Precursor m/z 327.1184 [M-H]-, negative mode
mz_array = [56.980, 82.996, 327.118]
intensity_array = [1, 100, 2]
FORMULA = C18H20N2O2S
GROUPS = amide, benzene ring, piperidine, thiophene
SMILES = CC1CCN(C(=O)c2cccc(NC(=O)c3cccs3)c2)CC1
INSTRUMENT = Orbitrap ID-X
COLLISION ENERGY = 45% (normalized)
